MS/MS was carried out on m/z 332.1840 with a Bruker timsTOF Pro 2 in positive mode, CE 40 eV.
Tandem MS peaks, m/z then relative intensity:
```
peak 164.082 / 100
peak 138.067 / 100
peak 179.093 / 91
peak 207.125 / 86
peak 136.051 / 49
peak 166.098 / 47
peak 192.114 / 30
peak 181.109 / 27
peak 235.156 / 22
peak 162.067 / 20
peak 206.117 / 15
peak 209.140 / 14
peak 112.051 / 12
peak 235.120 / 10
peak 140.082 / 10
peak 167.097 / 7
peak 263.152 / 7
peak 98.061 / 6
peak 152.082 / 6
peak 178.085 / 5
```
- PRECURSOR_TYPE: [M+H]+
- What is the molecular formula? C15H21N7O2
- Connectivity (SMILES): CCOc1ccnc(N2CCN(C(=O)C(C)n3cncn3)CC2)n1
